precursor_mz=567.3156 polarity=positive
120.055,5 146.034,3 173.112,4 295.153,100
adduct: [2M+Na]+
formula: C15H20N4O
precursor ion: C30H40N8NaO2+
smiles: Cc1cc(C)cc(C(C)NC(=O)Nc2ccn(C)n2)c1
instrument: Bruker timsTOF Pro 2
collision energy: 60 eV
ccs: 244.2
